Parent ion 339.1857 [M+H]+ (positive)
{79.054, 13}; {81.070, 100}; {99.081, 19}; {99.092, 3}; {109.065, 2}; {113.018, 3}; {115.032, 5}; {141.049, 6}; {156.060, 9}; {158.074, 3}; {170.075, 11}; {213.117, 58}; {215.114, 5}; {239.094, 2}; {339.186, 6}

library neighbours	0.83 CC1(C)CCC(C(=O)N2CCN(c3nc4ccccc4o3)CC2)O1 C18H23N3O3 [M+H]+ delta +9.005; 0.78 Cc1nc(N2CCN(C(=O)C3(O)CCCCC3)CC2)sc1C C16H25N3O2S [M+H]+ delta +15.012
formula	C16H26N4O2S
groups	amide
smiles	CCc1nsc(N2CCCN(C(=O)C3CCC(CC)O3)CC2)n1
name	1-(3-ethyl-1,2,4-thiadiazol-5-yl)-4-(5-ethyloxolane-2-carbonyl)-1,4-diazepane
instrument	Bruker timsTOF Pro 2
collision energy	40 eV
ccs	170.8
